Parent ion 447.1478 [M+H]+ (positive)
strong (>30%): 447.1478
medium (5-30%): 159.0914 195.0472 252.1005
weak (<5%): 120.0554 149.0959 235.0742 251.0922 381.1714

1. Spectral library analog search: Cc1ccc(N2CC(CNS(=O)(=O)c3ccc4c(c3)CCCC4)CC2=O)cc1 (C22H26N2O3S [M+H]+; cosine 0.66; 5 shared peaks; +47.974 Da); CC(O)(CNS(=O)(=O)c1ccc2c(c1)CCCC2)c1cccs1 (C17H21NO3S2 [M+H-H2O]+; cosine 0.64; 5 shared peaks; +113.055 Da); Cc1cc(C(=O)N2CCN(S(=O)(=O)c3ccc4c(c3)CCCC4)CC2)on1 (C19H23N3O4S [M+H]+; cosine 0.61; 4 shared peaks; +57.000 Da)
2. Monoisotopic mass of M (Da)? 446.1413
3. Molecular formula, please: C24H22N4O3S
4. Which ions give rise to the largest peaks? 195.0472 C10H11O2S+, 120.0554 C6H6N3+
5. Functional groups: aniline nitrogen, sulfonamide, benzene ring, pyridine
6. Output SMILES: O=S(=O)(Nc1ccccc1Cc1nc(-c2cccnc2)no1)c1ccc2c(c1)CCCC2
7. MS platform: Orbitrap ID-X
8. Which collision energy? NCE 20
